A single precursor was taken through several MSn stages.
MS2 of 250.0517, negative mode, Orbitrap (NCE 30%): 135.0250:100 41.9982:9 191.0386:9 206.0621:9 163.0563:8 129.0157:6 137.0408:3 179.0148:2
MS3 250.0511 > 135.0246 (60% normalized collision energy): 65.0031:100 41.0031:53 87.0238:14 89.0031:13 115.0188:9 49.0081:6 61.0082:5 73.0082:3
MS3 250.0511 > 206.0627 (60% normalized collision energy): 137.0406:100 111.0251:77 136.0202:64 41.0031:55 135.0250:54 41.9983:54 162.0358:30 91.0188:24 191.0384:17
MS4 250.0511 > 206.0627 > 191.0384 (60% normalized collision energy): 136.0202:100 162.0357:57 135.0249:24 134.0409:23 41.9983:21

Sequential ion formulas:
C12H9FNO4- -(CO2)-> C11H9FNO2- -(CH3)-> C10H6FNO2-
adduct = [M-H]-
formula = C12H10FNO4
smiles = c12cc(F)ccc1oc(C(=O)NC(C)C(=O)O)c2
